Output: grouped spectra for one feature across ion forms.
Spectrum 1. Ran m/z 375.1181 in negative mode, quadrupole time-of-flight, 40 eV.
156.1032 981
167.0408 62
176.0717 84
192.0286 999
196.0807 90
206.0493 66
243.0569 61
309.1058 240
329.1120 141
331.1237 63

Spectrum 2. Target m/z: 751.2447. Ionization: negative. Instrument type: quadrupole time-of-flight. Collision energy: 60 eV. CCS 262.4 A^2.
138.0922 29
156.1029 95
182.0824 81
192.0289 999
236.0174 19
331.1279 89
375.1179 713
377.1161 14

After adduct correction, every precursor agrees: 376.1254 from 375.1181 as [M-H]-; 376.1260 from 751.2447 as [2M-H]-.
formula	C19H21FN2O3S
fragments	from the [M-H]- precursor, 329.1120 C18H18FN2OS-, 309.1058 C18H17N2OS-, 192.0286 C10H7FNS-, 167.0408 C8H9NOS-, 156.1032 C8H14NO2-
smiles	O=C(O)CCC1CCCCN1C(=O)c1cnc(Cc2ccc(F)cc2)s1
name	3-(1-{2-[(4-fluorophenyl)methyl]-1,3-thiazole-5-carbonyl}piperidin-2-yl)propanoic acid
